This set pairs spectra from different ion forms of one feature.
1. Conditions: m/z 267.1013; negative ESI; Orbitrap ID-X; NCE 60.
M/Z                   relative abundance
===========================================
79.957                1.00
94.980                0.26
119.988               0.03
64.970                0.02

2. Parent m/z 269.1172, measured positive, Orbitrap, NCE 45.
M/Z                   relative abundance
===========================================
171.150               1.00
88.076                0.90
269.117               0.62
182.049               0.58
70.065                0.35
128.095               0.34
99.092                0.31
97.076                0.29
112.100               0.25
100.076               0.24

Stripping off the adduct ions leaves 268.1086 from 267.1013 as [M-H]-; 268.1099 from 269.1172 as [M+H]+.
- Proposed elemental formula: C9H20N2O5S
- What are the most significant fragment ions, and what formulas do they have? from the [M+H]+ precursor, 182.049 C5H12NO4S+, 171.150 C9H19N2O+, 128.095 C6H12N2O+, 88.076 C4H10NO+, 70.065 C4H8N+
- What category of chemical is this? Diazinanes / Piperazines
- What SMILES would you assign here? O=S(=O)(O)CC(O)CN1CCN(CCO)CC1
- What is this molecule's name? HEPPSO
